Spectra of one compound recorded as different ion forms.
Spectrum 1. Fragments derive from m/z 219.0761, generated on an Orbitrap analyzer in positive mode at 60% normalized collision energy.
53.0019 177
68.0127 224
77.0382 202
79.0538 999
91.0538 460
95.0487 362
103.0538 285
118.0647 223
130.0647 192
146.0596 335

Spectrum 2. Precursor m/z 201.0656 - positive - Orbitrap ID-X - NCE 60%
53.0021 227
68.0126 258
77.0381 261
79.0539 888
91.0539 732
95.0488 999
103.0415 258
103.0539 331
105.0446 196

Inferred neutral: 218.0688 from 219.0761 as [M+H]+, 218.0689 from 201.0656 as [M+H-H2O]+
FORMULA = C11H10N2O3
FRAGMENTS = from the [M+H-H2O]+ precursor, 91.0539 C7H7+; 79.0539 C6H7+; 77.0381 C6H5+; 68.0126 C3H2NO+
SMILES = Cc1ccc(-n2[nH]c(C(=O)O)cc2=O)cc1
